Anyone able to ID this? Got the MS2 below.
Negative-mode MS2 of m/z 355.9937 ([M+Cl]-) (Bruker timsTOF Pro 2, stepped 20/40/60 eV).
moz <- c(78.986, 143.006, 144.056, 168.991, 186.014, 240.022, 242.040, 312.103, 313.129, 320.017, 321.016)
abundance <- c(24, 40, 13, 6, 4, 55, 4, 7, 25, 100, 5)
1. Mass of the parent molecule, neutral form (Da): 321.0238
2. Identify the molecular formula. C12H13ClFNO4S
3. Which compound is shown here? 2-(4-chloro-3-fluorophenyl)-N-[(3S,4S)-4-hydroxy-1,1-dioxo-1lambda6-thiolan-3-yl]acetamide
4. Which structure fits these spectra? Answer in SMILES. O=C(Cc1ccc(Cl)c(F)c1)NC1CS(=O)(=O)CC1O
